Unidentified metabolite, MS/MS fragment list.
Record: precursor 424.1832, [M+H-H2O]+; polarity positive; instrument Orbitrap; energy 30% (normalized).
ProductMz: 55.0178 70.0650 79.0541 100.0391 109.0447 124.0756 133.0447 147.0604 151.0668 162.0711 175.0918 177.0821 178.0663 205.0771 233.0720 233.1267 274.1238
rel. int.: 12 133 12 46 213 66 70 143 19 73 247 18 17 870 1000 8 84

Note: [M+H-H2O]+ assumed; M = 424.1832 + 17.0033 = 441.1865 Da.
77 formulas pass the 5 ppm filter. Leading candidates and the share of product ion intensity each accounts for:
C24H25F2N3O3 +0.2 ppm, 100%
C25H29FNO3P -1.0 ppm, 100%
C26H29ClFNO2 -1.4 ppm, 97%
C21H26F3N3O4 -2.4 ppm, 100%
C18H26F2N7O2P +2.5 ppm, 98%
The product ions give C24H25F2N3O3 and C21H26F3N3O4 the same support; formula: C24H25F2N3O3 (+0.2 ppm, RDBE 13).
Sub-formulas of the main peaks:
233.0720 C12H10FN2O2+, loss of C12H14FN
205.0771 C11H10FN2O+, loss of C13H14FNO
175.0918 C12H12F+, loss of C12H12FN3O2
162.0711 C10H9FN+, loss of C14H15FN2O2
147.0604 C10H8F+, loss of C14H16FN3O2
133.0447 C9H6F+, loss of C15H18FN3O2
124.0756 C7H10NO+, loss of C17H14F2N2O
109.0447 C7H6F+, loss of C17H18FN3O2; fluorobenzyl
70.0650 C4H8N+, loss of C20H16F2N2O2; pyrrolinium (proline/pyrrolidine immonium)
Each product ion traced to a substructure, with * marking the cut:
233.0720 *C(=O)CCc1nc(-c2ccc(F)c(C)c2)no1
205.0771 *CCc1nc(-c2ccc(F)c(C)c2)no1
109.0447 *c1ccc(F)c(C)c1
70.0650 *C1CCCN1*
The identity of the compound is Cc1cc(-c2noc(CCC(=O)N3CCCC3CC(O)c3ccc(F)cc3)n2)ccc1F, formula C24H25F2N3O3.
